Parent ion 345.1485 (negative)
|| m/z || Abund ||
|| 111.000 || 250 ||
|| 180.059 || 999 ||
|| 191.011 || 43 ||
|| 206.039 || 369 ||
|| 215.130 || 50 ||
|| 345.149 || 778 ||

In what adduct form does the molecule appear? [M-H]-. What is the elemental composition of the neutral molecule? C18H23ClN4O. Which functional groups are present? urea; benzene ring; pyrazole; aryl chloride. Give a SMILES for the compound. Cc1nn(C)cc1C(C)NC(=O)NC(c1ccc(Cl)cc1)C1CC1. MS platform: Bruker timsTOF Pro 2. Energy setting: 20 eV. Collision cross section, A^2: 186.9.
